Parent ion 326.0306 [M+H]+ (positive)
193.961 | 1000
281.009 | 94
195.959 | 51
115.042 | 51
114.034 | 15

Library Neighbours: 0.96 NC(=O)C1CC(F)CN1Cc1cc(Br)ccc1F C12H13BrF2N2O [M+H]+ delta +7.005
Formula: C13H13BrFN3O
Fragments: 281.009 C12H11BrFN2+; 115.042 C5H6FNO+
Smiles: N#Cc1ccc(CN2CC(F)CC2C(N)=O)c(Br)c1
Instrument: Bruker timsTOF Pro 2
Collision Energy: 40 eV
Ccs: 163.7
